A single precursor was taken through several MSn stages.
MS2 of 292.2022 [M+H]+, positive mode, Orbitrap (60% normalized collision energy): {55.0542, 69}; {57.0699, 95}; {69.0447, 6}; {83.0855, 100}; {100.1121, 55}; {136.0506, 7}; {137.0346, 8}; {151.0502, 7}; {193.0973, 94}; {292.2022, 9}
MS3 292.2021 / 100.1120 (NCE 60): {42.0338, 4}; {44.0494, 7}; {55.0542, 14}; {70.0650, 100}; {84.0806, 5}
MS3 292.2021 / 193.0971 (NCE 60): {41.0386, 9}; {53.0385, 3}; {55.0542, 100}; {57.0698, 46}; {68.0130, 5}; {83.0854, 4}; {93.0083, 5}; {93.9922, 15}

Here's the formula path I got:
C16H26N3O2+, minus C10H12N2O2 gives C6H14N+
C16H26N3O2+, minus C6H13N gives C10H13N2O2+
Proposed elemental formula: C16H25N3O2. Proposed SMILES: CC(C)(C)C1COC(C(C#N)C2=NC(C(C)(C)C)CO2)=N1.
